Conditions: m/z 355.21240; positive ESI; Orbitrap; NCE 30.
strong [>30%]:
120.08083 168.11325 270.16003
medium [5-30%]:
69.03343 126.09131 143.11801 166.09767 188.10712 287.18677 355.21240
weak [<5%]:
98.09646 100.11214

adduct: [M+H]+
formula: C20H26N4O2
smiles: O=C(NC(Cc1ccccc1)c1nnc(N2CCCCCC2)o1)C1CC1
